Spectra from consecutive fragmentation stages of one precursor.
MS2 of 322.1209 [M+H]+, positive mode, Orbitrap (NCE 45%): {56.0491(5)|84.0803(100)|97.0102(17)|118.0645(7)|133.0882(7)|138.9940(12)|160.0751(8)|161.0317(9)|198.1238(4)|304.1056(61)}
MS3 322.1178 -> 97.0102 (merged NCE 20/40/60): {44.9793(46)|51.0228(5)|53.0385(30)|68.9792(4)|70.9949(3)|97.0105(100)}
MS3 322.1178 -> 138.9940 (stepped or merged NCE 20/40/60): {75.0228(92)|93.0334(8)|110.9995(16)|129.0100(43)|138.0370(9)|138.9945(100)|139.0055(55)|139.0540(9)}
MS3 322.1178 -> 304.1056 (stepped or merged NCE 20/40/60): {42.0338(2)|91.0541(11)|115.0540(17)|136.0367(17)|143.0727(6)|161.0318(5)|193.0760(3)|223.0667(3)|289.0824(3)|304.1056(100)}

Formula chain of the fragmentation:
C15H20N3O3S+ -(C10H15N3O3)-> C5H5S+
FORMULA: C15H19N3O3S
SMILES: Cc1noc(COC2CCCN(C(=O)Cc3ccsc3)C2)n1
